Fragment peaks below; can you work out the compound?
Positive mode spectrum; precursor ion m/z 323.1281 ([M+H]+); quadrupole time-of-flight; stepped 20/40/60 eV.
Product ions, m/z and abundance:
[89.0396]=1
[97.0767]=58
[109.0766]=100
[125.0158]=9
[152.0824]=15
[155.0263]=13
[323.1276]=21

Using [M+H]+, the arithmetic 323.1281 - 1.0073 gives 322.1208 Da for M.
Formula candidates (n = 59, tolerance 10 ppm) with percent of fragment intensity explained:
C13H18N6O2S -1.2 ppm, 100%
C8H19ClN10S +1.5 ppm, 100%
C10H16F2N6O4 +2.2 ppm, 100%
C15H19ClN4O2 +3.6 ppm, 100%
C14H19N4O3P +4.2 ppm, 100%
C15H19ClN4O2 and C13H18N6O2S explain the fragments about equally well. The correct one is C15H19ClN4O2 (+3.6 ppm, RDBE 8).
The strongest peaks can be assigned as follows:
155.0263 C8H8ClO+, loss of C7H12N4O
152.0824 C7H10N3O+, loss of C8H10ClNO
125.0158 C7H6Cl+, loss of C8H14N4O2; chlorobenzyl
109.0766 C6H9N2+, loss of C9H11ClN2O2
97.0767 C5H9N2+, loss of C10H11ClN2O2
Identified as COc1cc(Cl)ccc1CNC(=O)NCc1cnn(C)c1C (molecular formula C15H19ClN4O2).
